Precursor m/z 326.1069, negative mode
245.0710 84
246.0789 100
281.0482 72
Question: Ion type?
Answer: [M-H]-
Question: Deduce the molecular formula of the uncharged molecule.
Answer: C18H18ClN3O
Question: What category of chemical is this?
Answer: Aminoquinolines and derivatives
Question: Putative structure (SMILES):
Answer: CCNCc1cc(Nc2ccnc3cc(Cl)ccc23)ccc1O
Question: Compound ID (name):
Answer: desethylamodiaquine
Question: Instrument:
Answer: Orbitrap ID-X
Question: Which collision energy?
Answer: NCE 60%
